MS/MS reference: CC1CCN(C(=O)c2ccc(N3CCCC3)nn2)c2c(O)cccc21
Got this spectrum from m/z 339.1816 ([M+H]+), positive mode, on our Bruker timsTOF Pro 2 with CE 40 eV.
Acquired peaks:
Ion m/z|RA (%)
81.0448|4
104.0504|5
120.0815|45
131.0611|15
148.0765|59
176.0828|100
321.1721|13
Ion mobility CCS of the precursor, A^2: 182.7
